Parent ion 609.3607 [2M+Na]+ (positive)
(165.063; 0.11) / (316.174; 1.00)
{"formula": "C14H23N5O2", "fragments": "316.174 C14H23N5NaO2+", "instrument": "Bruker timsTOF Pro 2", "collision_energy": "stepped 20/40/60 eV", "ccs": "237.5"}
